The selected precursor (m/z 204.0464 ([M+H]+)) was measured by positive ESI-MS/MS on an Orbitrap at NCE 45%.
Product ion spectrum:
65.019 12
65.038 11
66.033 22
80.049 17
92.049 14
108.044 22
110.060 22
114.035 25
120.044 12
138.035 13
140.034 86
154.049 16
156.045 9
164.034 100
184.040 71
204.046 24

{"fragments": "184.040 C8H7FNO3+; 164.034 C8H6NO3+; 140.034 C6H6NO3+", "neutral_losses": "FH (hydrogen fluoride) to 184.040", "formula": "C8H7F2NO3", "groups": "carboxylic acid, pyridine", "smiles": "O=C(O)c1ccn(CC(F)F)c(=O)c1"}
